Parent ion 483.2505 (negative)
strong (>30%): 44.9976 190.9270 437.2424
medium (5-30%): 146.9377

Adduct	[M+HCOO]-
Formula	C26H34N2O4
Precursor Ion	C27H35N2O6-
Fragments	437.2424 C26H33N2O4-
Instrument	Orbitrap ID-X
Collision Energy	NCE 20%
